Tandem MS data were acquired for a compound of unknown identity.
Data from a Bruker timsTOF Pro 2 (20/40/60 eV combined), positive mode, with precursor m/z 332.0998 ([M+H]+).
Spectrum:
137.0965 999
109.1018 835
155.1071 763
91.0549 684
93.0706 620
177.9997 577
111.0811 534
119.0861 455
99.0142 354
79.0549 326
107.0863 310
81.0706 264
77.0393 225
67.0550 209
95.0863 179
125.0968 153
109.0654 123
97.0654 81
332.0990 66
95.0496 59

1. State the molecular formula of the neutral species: C14H21NO4S2
2. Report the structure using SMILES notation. CS(=O)(=O)c1ccsc1NC(=O)CCCC1CCOCC1
